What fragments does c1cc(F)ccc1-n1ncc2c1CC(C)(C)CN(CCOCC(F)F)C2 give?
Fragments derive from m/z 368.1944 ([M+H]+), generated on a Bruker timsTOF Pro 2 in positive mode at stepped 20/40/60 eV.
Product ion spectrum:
84.0807/0.045 C5H10N+
115.0546/0.052
135.0483/0.054
148.0561/0.064
161.0635/0.042
162.0719/0.276
169.0766/0.052
172.0562/0.113 C11H7FN+
174.0593/0.164 C10H7FN2+
189.0830/0.654
245.1449/0.075 C15H18FN2+
368.1948/1.000 C19H25F3N3O+
Ion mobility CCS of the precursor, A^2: 183.2
